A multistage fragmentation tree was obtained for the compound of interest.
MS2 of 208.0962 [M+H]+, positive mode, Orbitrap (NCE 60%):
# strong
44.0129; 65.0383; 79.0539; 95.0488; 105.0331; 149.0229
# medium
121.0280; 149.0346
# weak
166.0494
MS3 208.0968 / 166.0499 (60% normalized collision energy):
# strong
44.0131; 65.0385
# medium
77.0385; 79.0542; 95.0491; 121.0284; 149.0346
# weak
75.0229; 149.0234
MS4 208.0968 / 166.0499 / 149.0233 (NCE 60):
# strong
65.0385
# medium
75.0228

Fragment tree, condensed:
C11H14NO3+, minus C3H6 gives C8H8NO3+, minus H3N gives C8H5O3+
1. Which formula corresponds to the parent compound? C11H13NO3
2. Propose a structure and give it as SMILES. CC(C)NC(=O)c1ccc(C(=O)O)cc1
3. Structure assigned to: N-Isopropylterephthalamic acid
